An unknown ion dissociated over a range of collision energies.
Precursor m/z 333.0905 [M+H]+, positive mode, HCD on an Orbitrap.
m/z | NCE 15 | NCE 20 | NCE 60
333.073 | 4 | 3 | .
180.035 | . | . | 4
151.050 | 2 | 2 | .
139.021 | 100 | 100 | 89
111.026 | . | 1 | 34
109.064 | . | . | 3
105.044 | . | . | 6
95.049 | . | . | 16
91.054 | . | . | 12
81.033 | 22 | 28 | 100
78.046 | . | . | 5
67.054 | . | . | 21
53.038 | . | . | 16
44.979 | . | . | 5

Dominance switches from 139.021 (C7H7OS+) to 81.033 (C5H5O+) across the collision energy range.
Which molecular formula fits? C16H16N2O4S. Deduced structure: Cc1ccc(S(=O)(=O)c2nc(C)oc2NCc2ccco2)cc1.
